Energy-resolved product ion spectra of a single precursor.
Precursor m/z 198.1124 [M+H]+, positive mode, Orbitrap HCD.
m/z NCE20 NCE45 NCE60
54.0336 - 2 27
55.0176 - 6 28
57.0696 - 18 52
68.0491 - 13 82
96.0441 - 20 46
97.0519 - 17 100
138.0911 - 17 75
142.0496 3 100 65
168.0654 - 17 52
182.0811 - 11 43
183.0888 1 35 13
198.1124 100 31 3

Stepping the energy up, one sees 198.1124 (C10H16NO3+) lose its lead to 97.0519 (C5H7NO+).
Q: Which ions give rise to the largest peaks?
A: 183.0888 C9H13NO3+, 182.0811 C9H12NO3+, 168.0654 C8H10NO3+, 142.0496 C6H8NO3+, 138.0911 C8H12NO+, 97.0519 C5H7NO+, 96.0441 C5H6NO+, 68.0491 C4H6N+
Q: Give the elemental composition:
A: C10H15NO3
Q: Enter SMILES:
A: Cc1nc(C(C)(C)C)oc1CC(=O)O
